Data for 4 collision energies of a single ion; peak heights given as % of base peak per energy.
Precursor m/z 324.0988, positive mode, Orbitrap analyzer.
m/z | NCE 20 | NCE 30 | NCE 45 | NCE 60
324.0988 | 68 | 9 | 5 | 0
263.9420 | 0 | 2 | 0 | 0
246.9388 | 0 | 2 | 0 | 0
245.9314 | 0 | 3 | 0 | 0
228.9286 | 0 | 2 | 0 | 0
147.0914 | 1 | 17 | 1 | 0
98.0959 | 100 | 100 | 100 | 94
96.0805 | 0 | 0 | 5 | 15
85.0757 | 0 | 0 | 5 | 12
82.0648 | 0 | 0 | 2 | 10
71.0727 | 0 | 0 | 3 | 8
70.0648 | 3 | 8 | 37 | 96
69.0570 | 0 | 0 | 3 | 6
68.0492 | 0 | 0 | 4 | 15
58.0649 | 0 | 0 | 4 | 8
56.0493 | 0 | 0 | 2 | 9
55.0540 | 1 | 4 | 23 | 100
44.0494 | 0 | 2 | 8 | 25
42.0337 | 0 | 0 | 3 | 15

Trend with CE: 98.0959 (C6H12N+) dominant early, 55.0540 (C4H7+) dominant late.
ADDUCT: [M+H]+
FORMULA: C12H16F3N3O2S
SMILES: CN1CCC(NS(=O)(=O)c2cccnc2C(F)(F)F)CC1
